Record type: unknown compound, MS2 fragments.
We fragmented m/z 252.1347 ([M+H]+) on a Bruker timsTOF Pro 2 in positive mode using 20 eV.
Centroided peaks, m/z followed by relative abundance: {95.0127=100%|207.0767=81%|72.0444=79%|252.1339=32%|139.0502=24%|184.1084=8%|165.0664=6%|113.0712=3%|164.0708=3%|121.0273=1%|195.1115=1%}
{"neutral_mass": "251.1270", "formula": "C12H17N3O3", "rdbe": "6", "smiles": "CN(C)C(=O)N1CCN(C(=O)c2ccco2)CC1"}
